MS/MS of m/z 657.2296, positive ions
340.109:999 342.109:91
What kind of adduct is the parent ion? [2M+Na]+
Give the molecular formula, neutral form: C16H19N3O2S
Parent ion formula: C32H38N6NaO4S2+
Give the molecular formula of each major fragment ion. 340.109 C16H19N3NaO2S+
MS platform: Bruker timsTOF Pro 2
Collision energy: 40 eV
Collision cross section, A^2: 247.4
